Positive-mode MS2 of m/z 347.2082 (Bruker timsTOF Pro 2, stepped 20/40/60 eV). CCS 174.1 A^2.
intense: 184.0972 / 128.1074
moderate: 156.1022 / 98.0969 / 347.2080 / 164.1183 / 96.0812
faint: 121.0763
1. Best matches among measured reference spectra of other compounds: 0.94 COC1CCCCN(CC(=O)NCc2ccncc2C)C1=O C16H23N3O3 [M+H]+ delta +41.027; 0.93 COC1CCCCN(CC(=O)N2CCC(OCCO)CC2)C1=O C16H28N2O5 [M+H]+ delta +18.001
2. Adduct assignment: [M+H]+
3. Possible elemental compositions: C10H28ClFN8O2 (+0.4 ppm), C18H26N4O3 (+1.3 ppm), C17H31ClN2O3 (-4.0 ppm); 28 CHNOPSFCl formulas within 10 ppm
4. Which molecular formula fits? C18H26N4O3
5. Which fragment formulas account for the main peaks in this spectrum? 184.0972 C9H14NO3+; 164.1183 C9H14N3+; 156.1022 C8H14NO2+; 128.1074 C7H14NO+; 121.0763 C7H9N2+; 98.0969 C6H12N+; 96.0812 C6H10N+
6. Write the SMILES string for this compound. C1CCCN(CC(=O)N2CCN(c3ccccn3)CC2)C(=O)C1OC
